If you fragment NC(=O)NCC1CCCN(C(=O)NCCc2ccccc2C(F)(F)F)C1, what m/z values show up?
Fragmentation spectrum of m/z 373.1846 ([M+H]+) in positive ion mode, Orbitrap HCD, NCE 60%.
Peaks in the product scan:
strong [above 30% of base peak] | 44.049; 81.070; 96.081; 98.096; 141.102
medium [5-30%] | 79.054; 124.076; 150.071
